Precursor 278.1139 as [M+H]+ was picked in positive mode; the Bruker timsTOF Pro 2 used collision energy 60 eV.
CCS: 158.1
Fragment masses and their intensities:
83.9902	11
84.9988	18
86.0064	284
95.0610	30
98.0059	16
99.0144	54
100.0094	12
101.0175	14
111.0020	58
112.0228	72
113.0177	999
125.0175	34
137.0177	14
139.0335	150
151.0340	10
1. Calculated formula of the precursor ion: C11H18F2N3OS+
2. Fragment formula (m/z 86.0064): C3H4NS+
3. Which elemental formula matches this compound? C11H17F2N3OS
4. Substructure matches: alcohol, secondary amine, aniline nitrogen, piperidine, thiazole
5. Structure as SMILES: OCC(F)(F)CNC1CCN(c2nccs2)CC1
